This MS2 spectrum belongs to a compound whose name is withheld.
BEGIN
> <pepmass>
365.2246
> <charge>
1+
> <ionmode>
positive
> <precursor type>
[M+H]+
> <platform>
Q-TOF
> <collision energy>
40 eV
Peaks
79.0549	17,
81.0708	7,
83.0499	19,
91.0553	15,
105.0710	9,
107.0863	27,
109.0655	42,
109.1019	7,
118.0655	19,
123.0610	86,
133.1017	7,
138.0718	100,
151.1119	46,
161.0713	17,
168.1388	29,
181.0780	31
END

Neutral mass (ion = [M+H]+): 365.2246 - 1.0073 = 364.2173 Da.
The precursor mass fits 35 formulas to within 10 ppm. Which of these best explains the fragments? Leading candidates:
C20H29FN2O3 +3.0 ppm, 99%
C15H27F3N6O -6.9 ppm, 85%
C13H26F2N8O2 +7.3 ppm, 85%
Note: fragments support C20H29FN2O3 best. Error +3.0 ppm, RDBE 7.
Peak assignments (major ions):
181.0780 C9H10FN2O+, loss of C11H20O2
168.1388 C10H18NO+, loss of C10H12FNO2
151.1119 C10H15O+, loss of C10H15FN2O2
138.0718 C8H9FN+, loss of C12H21NO3
123.0610 C8H8F+, loss of C12H22N2O3
Suggested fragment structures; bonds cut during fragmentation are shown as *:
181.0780 *Cc1cc(CNC(=O)N*)ccc1F
168.1388 *NC1CCC2(CCOCC2)CC1
151.1119 *C1CCC2(CCOCC2)CC1
138.0718 *Cc1cc(CN*)ccc1F
Verdict: COCc1cc(CNC(=O)NC2CCC3(CCOCC3)CC2)ccc1F (formula C20H29FN2O3).
